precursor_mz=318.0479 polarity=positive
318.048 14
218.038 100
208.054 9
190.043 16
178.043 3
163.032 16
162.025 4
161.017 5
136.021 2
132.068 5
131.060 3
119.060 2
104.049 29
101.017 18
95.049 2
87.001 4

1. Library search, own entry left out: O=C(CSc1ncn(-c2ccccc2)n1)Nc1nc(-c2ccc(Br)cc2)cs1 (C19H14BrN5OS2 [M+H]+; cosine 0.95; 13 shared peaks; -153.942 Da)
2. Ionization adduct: [M+H]+
3. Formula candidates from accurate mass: C13H11N5OS2 (+0.4 ppm), C10H18ClFNO3PS (-3.6 ppm), C17H10ClF2NO (-4.0 ppm), C9H12Cl2F3N5 (-4.9 ppm); 36 CHNOPSFCl formulas within 5 ppm
4. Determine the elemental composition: C13H11N5OS2
5. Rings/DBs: 11
6. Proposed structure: O=C(CSc1ncn(-c2ccccc2)n1)Nc1nccs1
7. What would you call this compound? 2-[(1-phenyl-1H-1,2,4-triazol-3-yl)sulfanyl]-N-(1,3-thiazol-2-yl)acetamide
8. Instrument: Orbitrap ID-X
9. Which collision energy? merged NCE 15/20/30/60
